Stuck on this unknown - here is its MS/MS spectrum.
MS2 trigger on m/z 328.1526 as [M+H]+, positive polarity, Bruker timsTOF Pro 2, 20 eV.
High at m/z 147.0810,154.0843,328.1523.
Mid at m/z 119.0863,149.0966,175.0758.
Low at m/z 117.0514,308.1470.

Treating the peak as [M+H]+ leaves a neutral of 328.1526 - 1.0073 = 327.1453 Da.
Of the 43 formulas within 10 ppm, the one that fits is C17H20F3NO2 (+2.2 ppm, RDBE 7).
Annotated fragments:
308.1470 C17H20F2NO2+, loss of hydrogen fluoride (FH)
175.0758 C11H11O2+, loss of C6H10F3N
154.0843 C6H11F3N+, loss of C11H10O2
149.0966 C10H13O+, loss of C7H8F3NO
147.0810 C10H11O+, loss of C7H10F3NO
The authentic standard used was 5,6-dimethyl-N-{[1-(trifluoromethyl)cyclobutyl]methyl}-2,3-dihydro-1-benzofuran-2-carboxamide, C17H20F3NO2, SMILES Cc1cc2c(cc1C)OC(C(=O)NCC1(C(F)(F)F)CCC1)C2.
